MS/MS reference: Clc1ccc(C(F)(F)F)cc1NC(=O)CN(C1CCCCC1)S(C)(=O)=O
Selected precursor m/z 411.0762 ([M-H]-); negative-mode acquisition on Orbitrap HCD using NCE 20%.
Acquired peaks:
m/z | INTENSITY [%]
333.099 | 100
411.076 | 87
216.070 | 67
78.986 | 14
193.999 | 10
331.083 | 4
152.108 | 3
